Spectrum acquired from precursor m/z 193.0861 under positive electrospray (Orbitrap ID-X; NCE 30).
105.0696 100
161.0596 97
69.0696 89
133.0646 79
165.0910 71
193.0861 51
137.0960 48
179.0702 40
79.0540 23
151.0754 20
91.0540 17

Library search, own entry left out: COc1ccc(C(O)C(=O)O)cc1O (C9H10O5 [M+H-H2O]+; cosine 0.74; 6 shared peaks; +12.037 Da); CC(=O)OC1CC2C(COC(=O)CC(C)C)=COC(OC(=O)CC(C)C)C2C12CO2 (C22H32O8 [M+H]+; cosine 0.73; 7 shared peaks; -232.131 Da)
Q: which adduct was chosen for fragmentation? [M+H-2H2O]+
Neutral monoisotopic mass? 228.0998
Formula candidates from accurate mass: C7H12F4N4 (+0.6 ppm), C11H16O5 (+0.8 ppm), C9H18F2O2S (+1.7 ppm); 6 CHNOPSFCl formulas within 5 ppm
Neutral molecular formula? C11H16O5
Formula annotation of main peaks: 179.0702 C10H11O3+, 165.0910 C10H13O2+, 161.0596 C10H9O2+, 137.0960 C9H13O+, 133.0646 C9H9O+
Compute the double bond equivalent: 4
Classification: Pyrans / Pyranones and derivatives
Natural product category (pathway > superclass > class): Polyketides / Cyclic polyketides
Compound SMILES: OC(C)C(C)c1oc(=O)cc(OC)c1CO
Which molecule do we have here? (7S,8R)-(-)-Chlamydospordiol
Family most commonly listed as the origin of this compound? Nectriaceae
